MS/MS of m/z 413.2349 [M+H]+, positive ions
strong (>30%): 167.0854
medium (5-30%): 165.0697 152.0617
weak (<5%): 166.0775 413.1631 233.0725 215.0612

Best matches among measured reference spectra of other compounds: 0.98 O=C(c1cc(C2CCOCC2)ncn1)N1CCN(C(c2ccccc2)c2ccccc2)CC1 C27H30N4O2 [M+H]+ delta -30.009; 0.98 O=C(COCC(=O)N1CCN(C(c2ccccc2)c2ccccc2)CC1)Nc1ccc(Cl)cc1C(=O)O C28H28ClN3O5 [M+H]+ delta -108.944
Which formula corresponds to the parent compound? C26H28N4O
Best-matching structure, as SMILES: Cc1cc(C(=O)N2CCN(C(c3ccccc3)c3ccccc3)CC2)nc(C2CC2)n1
Instrument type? Orbitrap ID-X
CE: NCE 15/20/60 merged
